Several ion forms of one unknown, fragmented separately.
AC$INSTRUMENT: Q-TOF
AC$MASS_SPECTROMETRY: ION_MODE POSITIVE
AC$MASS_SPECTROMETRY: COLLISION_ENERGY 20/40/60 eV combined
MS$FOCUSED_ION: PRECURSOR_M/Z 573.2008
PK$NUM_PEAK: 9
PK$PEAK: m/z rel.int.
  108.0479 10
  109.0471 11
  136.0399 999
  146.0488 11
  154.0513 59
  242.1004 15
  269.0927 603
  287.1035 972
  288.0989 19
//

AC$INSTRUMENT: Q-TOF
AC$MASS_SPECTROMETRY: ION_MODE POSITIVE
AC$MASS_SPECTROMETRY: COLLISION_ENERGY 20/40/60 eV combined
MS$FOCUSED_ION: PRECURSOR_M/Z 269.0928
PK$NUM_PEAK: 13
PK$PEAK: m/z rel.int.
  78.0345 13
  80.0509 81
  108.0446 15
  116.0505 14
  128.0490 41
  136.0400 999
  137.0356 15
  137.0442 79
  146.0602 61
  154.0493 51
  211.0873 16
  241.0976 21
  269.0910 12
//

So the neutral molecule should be 286.0968 from 573.2008 as [2M+H]+; 286.0961 from 269.0928 as [M+H-H2O]+.
Anyone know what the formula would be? C15H14N2O4. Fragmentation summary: from the [2M+H]+ precursor, 287.1035 C15H15N2O4+, 269.0927 C15H13N2O3+, 136.0399 C7H6NO2+. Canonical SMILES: C(=O)(O)Cc1ccccc1NC(=O)c1coc(C2CC2)n1.
